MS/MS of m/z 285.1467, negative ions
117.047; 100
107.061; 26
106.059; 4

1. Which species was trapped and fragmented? [M-H]-
2. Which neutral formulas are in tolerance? C10H23FN2O6 (-0.1 ppm), C14H18N6O (-0.8 ppm), C11H19FN6O2 (-4.8 ppm), C14H23FN2OS (+8.6 ppm), C8H20F2N6O3 (-8.8 ppm); 17 CHNOPSFCl formulas within 10 ppm
3. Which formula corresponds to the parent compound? C14H18N6O
4. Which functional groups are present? amide, aniline nitrogen, benzene ring, piperidine
5. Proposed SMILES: n1nncn1CC(=O)Nc1ccccc1N1CCCCC1
6. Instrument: Bruker timsTOF Pro 2
7. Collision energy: 60 eV
8. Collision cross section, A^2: 167.8
